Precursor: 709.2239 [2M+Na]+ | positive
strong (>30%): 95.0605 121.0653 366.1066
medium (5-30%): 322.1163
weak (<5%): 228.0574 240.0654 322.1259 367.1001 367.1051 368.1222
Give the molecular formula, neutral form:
C17H17N3O5
Which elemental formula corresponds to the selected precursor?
C34H34N6NaO10+
Degree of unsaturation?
11
Any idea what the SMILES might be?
n1(C)cc(COC(=O)c2cc(-c3cc(OC)ccc3OC)on2)cn1
Instrument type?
Bruker timsTOF Pro 2
Which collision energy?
40 eV
Collision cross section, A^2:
273.1
